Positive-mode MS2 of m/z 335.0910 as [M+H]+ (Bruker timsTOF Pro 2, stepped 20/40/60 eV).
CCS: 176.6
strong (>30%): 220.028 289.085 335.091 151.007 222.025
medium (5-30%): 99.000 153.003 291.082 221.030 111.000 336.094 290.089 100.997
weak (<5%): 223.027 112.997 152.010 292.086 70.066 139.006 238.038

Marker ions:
70.066 = pyrrolinium (proline/pyrrolidine immonium)
Top-ranked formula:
C15H15ClN4O3
Detected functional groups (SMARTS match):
carboxylic acid, amide, benzene ring, pyrrolidine, aryl chloride
Molecular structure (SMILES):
Cc1nc(C(=O)N2CCCC2C(=O)O)nn1-c1ccc(Cl)cc1
